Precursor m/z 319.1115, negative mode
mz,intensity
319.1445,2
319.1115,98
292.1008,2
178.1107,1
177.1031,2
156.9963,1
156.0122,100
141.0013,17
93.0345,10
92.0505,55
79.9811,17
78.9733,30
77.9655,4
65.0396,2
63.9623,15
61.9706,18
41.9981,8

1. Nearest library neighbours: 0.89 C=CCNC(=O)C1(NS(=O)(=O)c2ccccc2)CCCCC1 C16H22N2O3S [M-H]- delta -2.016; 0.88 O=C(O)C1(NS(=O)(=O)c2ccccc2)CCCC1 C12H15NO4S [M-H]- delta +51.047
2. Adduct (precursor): [M-H]-
3. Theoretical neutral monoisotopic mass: 320.1195
4. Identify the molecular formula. C16H20N2O3S
5. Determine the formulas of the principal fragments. 156.0122 C6H6NO2S-; 141.0013 C6H5O2S-; 93.0345 C6H5O-; 92.0505 C6H6N-; 79.9811 H2NO2S-; 78.9733 HNO2S-; 63.9623 O2S-; 61.9706 NOS-
6. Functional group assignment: sulfonamide, benzene ring
7. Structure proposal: Cc1c(C2CCCCC2)noc1NS(=O)(=O)c1ccccc1
8. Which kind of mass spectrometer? Orbitrap ID-X, MSn scans merged into one pseudo-MS2
9. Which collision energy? stepped or merged NCE 20/40/45/60
